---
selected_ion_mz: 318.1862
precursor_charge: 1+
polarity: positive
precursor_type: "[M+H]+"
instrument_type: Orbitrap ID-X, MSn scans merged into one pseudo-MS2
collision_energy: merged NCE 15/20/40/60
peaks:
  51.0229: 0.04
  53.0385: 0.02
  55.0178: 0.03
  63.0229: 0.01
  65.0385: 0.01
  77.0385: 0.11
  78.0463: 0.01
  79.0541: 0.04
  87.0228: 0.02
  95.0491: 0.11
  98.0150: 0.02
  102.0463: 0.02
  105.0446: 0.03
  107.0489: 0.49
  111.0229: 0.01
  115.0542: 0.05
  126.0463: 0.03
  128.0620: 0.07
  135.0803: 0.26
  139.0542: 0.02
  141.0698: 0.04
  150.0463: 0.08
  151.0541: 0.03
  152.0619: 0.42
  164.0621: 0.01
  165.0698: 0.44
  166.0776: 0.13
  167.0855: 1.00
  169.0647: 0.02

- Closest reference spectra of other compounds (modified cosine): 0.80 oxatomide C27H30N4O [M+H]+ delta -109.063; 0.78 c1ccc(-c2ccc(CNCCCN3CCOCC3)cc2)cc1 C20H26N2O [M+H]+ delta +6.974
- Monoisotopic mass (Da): 317.1780
- State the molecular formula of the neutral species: C22H23NO
- Which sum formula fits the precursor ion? C22H24NO+
- Mass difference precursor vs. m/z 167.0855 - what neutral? C9H13NO
- Annotation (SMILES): CCOc1ccc(CNC(c2ccccc2)c2ccccc2)cc1
- Name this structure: N-benzhydryl-N-(4-ethoxybenzyl)amine
